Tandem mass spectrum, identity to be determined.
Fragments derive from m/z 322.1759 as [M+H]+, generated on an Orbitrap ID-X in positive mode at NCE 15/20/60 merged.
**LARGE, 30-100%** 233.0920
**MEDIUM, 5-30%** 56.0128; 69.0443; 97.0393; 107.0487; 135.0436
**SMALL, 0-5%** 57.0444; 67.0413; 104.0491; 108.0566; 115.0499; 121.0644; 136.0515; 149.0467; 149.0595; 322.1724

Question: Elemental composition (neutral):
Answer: C16H23N3O4
Question: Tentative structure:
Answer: COc1cc(CNC(C)(C)CO)ccc1OCc1nc(C)no1
